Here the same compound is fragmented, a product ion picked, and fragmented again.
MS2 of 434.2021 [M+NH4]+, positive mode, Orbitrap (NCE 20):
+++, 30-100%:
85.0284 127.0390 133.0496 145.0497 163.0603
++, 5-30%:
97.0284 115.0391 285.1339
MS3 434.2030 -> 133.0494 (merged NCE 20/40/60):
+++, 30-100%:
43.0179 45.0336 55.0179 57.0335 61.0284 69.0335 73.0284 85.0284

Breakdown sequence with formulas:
C19H32NO10+ -(C14H23NO6)-> C5H9O4+
1. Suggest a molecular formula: C19H28O10
2. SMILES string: OC1COC(OCC2OC(OCCc3ccccc3)C(O)C(O)C2O)C(O)C1O
3. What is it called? 2-Phenylethyl beta-primeveroside
